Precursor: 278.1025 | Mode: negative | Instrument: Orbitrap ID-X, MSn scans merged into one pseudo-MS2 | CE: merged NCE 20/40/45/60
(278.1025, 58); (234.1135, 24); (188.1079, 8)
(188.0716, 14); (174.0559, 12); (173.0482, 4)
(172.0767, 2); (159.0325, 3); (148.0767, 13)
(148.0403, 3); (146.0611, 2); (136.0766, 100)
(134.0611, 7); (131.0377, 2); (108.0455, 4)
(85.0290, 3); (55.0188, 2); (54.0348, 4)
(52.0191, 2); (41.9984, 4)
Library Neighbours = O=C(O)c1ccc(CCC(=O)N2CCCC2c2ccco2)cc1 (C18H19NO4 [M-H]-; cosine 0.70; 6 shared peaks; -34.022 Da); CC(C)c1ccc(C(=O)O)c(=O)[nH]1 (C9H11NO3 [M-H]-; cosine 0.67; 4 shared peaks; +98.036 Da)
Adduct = [M-H]-
Formula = C14H17NO5
Fragments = 234.1135 C13H16NO3-; 188.0716 C11H10NO2-; 136.0766 C8H10NO-
Name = rac-(2R,5S)-5-[(3-hydroxy-2,4-dimethylphenyl)carbamoyl]oxolane-2-carboxylic acid
Smiles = Cc1ccc(NC(=O)C2CCC(C(=O)O)O2)c(C)c1O
